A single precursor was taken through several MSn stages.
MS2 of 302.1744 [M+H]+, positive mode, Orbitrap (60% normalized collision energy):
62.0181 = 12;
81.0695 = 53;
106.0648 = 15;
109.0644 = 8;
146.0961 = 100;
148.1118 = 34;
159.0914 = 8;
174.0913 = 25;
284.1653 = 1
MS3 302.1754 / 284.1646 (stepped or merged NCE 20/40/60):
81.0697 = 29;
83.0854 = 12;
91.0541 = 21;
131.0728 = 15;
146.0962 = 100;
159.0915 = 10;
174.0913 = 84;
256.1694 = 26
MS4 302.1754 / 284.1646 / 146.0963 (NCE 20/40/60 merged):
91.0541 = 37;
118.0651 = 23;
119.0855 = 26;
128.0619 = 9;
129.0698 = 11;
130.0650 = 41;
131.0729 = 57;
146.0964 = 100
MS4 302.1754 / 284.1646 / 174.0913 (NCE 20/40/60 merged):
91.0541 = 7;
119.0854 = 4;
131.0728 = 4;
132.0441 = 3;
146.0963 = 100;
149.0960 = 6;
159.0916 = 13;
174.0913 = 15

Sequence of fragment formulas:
C18H24NO3+, minus H2O gives C18H22NO2+, minus C8H10O2 gives C10H12N+
C18H24NO3+, minus H2O gives C18H22NO2+, minus C7H10O gives C11H12NO+
1. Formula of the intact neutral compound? C18H23NO3
2. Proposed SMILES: O=C(O)C1CCCCC1C(=O)Nc1ccc2c(c1)CCCC2
